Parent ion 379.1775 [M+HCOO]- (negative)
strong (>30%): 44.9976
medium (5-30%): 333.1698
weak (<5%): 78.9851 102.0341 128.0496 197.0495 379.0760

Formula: C20H22N4O
Groups: amide; nitrile; benzene ring; pyridine; pyrrolidine
Smiles: N#Cc1ccc(CCC(=O)NCC2CCCN2c2ccccn2)cc1
Instrument: Orbitrap ID-X
Collision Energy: NCE 15/20/60 merged
